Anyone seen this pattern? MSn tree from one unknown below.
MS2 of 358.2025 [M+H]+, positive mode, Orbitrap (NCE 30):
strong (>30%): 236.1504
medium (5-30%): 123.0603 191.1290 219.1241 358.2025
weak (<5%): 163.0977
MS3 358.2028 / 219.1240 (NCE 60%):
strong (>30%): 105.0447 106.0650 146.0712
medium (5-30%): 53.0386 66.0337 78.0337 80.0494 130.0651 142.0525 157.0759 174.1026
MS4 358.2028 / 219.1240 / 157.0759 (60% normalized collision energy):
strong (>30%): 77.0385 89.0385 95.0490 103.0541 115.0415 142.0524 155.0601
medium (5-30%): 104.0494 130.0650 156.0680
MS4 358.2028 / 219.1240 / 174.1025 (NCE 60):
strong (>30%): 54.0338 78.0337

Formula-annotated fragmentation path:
C19H25FN5O+, minus C8H10FN gives C11H15N4O+, minus CH6N2O gives C10H9N2+
C19H25FN5O+, minus C8H10FN gives C11H15N4O+, minus CH3NO gives C10H12N3+
Q: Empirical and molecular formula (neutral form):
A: C19H24FN5O
Q: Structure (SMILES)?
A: Cc1nc(C(N)=O)nc(N2CCC(NC(C)c3ccccc3F)C2)c1C
Q: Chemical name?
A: 4-[(3R)-3-{[1-(2-fluorophenyl)ethyl]amino}pyrrolidin-1-yl]-5,6-dimethylpyrimidine-2-carboxamide
